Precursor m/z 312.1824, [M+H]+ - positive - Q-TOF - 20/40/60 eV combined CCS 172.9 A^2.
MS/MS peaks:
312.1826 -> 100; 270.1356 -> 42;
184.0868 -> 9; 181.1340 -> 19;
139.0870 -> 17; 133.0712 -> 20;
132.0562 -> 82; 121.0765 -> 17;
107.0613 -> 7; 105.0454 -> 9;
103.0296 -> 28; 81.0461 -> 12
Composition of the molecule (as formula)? C17H21N5O. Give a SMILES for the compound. CC(C)n1cc(C2CN(c3cccc(C#N)n3)CC2CO)cn1. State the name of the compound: 6-[(3S,4R)-3-(hydroxymethyl)-4-[1-(propan-2-yl)-1H-pyrazol-4-yl]pyrrolidin-1-yl]pyridine-2-carbonitrile.
